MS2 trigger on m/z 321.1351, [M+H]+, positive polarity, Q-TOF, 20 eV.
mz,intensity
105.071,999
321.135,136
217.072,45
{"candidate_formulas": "C18H16N4O2 (+1.6 ppm), C10H17F5N4O2 (+2.1 ppm), C15H20ClF3N2 (+3.5 ppm), C9H19F3N4O5 (-9.2 ppm); 54 CHNOPSFCl formulas within 10 ppm", "formula": "C18H16N4O2", "fragments": "217.072 C10H9N4O2+, 105.071 C8H9+", "smiles": "Cc1ccc(Cn2cccc(NC(=O)c3cnccn3)c2=O)cc1"}
